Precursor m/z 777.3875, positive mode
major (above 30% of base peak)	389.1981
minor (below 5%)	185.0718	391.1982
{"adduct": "[2M+H]+", "formula": "C23H24N4O2", "fragments": "389.1981 C23H25N4O2+", "rdbe": "14", "smiles": "Cc1ccc(N2CCCC(NC(=O)c3ccc4nc5n(c4c3)CCC5)C2=O)cc1", "instrument": "Bruker timsTOF Pro 2", "collision_energy": "40 eV", "ccs": "288.0"}
